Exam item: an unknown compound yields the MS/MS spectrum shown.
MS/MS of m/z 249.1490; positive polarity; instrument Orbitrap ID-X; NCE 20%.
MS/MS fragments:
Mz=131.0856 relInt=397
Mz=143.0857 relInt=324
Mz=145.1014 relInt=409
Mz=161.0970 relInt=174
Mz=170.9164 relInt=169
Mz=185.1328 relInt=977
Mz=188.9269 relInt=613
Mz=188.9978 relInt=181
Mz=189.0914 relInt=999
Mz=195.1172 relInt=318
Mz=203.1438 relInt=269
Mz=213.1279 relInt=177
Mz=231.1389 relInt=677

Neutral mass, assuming [M+H]+: 249.1490 - 1.0073 = 248.1417 Da.
Entry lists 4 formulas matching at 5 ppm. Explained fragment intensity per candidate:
C8H20N6OS -0.8 ppm, 29%
C15H20O3 +1.9 ppm, 74%
C12H21FO4 -2.7 ppm, 17%
C13H22F2S +2.8 ppm, 0%
The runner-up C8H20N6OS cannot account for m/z 185.1328, which C15H20O3 explains as C14H17+.
In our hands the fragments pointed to C15H20O3: +1.9 ppm, RDBE 6.
Observed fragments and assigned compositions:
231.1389 C15H19O2+, loss of water (H2O)
195.1172 C15H15+, loss of H6O3
189.0914 C12H13O2+, loss of C3H8O
185.1328 C14H17+, loss of CH4O3
145.1014 C11H13+, loss of C4H8O3
143.0857 C11H11+, loss of C4H10O3
131.0856 C10H11+, loss of C5H10O3
It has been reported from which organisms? Artemisia annua, Artemisia carvifolia and 1 more
Structure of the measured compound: Arteannuin B, C15H20O3, C=C1C(=O)OC23C1CCC(C)C2CCC1(C)OC13.
